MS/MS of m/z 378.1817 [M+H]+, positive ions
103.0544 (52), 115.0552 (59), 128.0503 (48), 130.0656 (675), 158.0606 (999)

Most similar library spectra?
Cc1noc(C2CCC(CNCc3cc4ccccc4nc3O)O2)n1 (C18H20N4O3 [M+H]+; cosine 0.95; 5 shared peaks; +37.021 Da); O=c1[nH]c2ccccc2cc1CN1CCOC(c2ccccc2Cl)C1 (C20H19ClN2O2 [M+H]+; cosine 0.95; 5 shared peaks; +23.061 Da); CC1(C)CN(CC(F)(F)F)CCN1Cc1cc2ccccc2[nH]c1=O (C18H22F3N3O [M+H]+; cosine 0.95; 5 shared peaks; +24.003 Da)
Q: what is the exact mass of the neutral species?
377.1739
Candidate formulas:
C15H28F4NO3P (+0.3 ppm), C15H29ClN5O2P (-0.8 ppm), C22H23N3O3 (+1.3 ppm), C11H29Cl2N7O3 (+9.4 ppm), C10H29ClN7O4P (+9.8 ppm); 74 CHNOPSFCl formulas within 10 ppm
Chemical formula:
C22H23N3O3
Assign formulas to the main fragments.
158.0606 C10H8NO+; 130.0656 C9H8N+; 128.0503 C9H6N+; 115.0552 C9H7+; 103.0544 C8H7+
Q: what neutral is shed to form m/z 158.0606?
C12H16N2O2
Connectivity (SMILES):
Cc1c(NC(=O)Cc2cc3ccccc3[nH]c2=O)cccc1N1CCOCC1
MS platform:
Bruker timsTOF Pro 2
Energy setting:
60 eV
CCS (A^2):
194.9
